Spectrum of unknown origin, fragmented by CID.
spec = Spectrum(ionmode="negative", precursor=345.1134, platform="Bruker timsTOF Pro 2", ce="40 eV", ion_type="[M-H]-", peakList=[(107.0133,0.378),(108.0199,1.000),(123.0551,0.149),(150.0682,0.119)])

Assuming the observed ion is [M-H]-, M is 345.1134 + 1.0073 = 346.1207 Da.
Candidates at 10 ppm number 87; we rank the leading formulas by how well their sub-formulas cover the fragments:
C10H19ClN10S +1.0 ppm, 100%
C15H18N6O2S -1.5 ppm, 100%
C17H19ClN4O2 +3.0 ppm, 100%
On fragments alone C17H19ClN4O2 and C10H19ClN10S are a draw. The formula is C17H19ClN4O2 (+3.0 ppm, RDBE 10).
Fragment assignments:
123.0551 C6H7N2O-, loss of C11H11ClN2O
108.0199 C4H2N3O-, loss of C13H16ClNO
Fragment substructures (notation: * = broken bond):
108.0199 *C(=O)Nc1cnn(*)c1
With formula C17H19ClN4O2, the structure that explains the spectrum is CC(C)n1cc(NC(=O)c2cc(N3CCCC3=O)ccc2Cl)cn1.
